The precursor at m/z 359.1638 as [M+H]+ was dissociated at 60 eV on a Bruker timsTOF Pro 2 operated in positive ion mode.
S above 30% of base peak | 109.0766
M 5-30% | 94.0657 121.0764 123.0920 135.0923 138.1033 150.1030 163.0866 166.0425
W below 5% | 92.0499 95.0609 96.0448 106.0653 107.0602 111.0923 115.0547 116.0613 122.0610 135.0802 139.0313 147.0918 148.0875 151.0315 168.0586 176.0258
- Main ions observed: 166.0425 C9H9ClN+; 150.1030 C8H12N3+; 138.1033 C7H12N3+; 135.0923 C8H11N2+; 123.0920 C7H11N2+; 121.0764 C7H9N2+; 109.0766 C6H9N2+; 94.0657 C6H8N+
- Single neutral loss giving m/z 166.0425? C10H15N3O
- MolecularFormula: C19H23ClN4O
- How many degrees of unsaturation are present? 10
- Substructures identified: amide, secondary amine, benzene ring, pyrrolidine, pyrazole, aryl chloride
- Inferred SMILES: c1(Cl)ccc2c(c1)CCN(C(=O)C1CNCC1c1cnn(C)c1C)C2
